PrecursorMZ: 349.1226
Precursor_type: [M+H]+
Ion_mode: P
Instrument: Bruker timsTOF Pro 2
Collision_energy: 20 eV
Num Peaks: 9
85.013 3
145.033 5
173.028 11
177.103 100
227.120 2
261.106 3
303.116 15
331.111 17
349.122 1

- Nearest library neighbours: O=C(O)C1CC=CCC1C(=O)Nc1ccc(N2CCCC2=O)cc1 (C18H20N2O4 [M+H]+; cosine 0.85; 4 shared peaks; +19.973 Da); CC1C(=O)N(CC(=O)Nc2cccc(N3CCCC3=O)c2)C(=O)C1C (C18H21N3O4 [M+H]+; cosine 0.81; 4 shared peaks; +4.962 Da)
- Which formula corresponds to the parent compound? C17H20N2O4S
- What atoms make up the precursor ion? C17H21N2O4S+
- Resolved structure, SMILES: c1(N2CCCC2=O)cccc(NC(=O)CC2(C(=O)O)CCSC2)c1
- Title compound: 3-({[3-(2-oxopyrrolidin-1-yl)phenyl]carbamoyl}methyl)thiolane-3-carboxylic acid
